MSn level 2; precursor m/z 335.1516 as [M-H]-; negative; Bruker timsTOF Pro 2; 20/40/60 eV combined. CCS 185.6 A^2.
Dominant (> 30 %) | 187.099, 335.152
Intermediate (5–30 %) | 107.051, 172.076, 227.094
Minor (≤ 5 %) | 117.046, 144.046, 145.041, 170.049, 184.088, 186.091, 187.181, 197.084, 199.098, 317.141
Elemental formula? C19H20N4O2. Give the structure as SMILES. c1(OCC(=O)Nc2ccccc2-c2nc(CC)n[nH]2)ccc(C)cc1. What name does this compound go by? N-[2-(3-ethyl-1H-1,2,4-triazol-5-yl)phenyl]-2-(4-methylphenoxy)acetamide.
